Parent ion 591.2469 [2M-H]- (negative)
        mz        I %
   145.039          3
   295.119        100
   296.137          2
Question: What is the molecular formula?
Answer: C16H16N4O2
Question: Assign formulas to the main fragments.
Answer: 295.119 C16H15N4O2-
Question: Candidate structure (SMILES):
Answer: O=C(CCc1ccncc1)NCc1ccc2[nH]c(=O)[nH]c2c1
Question: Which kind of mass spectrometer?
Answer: Bruker timsTOF Pro 2
Question: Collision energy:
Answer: 20 eV
Question: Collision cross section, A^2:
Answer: 237.5
